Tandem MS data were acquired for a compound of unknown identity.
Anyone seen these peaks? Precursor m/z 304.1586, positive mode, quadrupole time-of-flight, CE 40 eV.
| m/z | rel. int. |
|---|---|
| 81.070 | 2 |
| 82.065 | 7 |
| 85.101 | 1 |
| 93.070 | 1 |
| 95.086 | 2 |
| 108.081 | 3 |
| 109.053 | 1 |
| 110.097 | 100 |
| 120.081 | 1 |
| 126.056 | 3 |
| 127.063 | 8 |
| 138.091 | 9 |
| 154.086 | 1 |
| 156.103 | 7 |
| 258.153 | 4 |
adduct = [M+H]+
formula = C14H25NO4S
name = rac-(3aR,6aS)-1-(3,3-dimethylbutanesulfonyl)-octahydrocyclopenta[b]pyrrole-3a-carboxylic acid
smiles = CC(C)(C)CCS(=O)(=O)N1CCC2(C(=O)O)CCCC12
